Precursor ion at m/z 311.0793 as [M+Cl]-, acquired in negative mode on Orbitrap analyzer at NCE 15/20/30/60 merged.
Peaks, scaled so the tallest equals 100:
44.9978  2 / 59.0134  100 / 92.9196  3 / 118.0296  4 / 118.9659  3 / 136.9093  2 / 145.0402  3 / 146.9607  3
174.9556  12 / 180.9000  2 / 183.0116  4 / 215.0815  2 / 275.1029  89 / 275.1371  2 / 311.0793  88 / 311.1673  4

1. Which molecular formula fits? C14H16N2O4
2. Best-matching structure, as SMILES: CC(=O)N(O)C1c2cc(C#N)ccc2OC(C)(C)C1O
